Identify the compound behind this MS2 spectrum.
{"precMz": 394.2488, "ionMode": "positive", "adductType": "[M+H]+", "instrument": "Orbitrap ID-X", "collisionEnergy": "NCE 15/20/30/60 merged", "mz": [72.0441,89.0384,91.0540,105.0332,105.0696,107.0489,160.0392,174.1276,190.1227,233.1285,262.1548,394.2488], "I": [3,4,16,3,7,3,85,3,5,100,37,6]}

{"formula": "C24H31N3O2", "groups": "amide; urea; benzene ring", "smiles": "CCN(CC)C(=O)c1ccc(CNC(=O)N2CC(C)(C)C2c2ccccc2)cc1", "name": "N-{[4-(diethylcarbamoyl)phenyl]methyl}-3,3-dimethyl-2-phenylazetidine-1-carboxamide"}
